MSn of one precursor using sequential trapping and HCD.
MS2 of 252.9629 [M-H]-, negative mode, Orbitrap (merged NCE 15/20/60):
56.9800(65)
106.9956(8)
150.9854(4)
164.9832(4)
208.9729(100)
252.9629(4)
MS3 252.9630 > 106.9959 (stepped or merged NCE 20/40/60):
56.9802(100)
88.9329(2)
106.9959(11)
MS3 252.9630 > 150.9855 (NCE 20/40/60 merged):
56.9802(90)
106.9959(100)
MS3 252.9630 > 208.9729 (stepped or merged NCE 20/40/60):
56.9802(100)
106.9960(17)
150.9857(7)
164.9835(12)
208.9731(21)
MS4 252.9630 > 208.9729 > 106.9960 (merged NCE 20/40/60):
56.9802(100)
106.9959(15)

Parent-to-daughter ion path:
C10H5O4S2- -(CO2)-> C9H5O2S2-
FORMULA: C10H6O4S2
SMILES: O=C(O)c1ccc(-c2ccc(C(=O)O)s2)s1
